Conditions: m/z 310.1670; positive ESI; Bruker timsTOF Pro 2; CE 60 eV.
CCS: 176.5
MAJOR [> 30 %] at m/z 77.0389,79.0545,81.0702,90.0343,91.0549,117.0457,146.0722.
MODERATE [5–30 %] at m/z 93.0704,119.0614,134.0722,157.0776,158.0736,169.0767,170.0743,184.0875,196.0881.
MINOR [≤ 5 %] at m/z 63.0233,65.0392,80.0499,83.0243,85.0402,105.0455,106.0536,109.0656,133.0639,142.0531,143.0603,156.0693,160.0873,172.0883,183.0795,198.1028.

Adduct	[M+H]+
Formula	C17H19N5O
Smiles	C1CCC2CN(c3ccc(C#N)c(C)n3)CC12c1nc(C)no1
